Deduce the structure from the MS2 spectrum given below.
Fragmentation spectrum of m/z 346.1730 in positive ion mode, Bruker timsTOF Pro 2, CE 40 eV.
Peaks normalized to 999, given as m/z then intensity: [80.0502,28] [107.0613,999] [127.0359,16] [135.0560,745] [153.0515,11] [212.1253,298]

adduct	[M+H]+
formula	C19H21F2N3O
smiles	O=C(CCc1ccncn1)N1CCC(Cc2ccc(F)c(F)c2)CC1
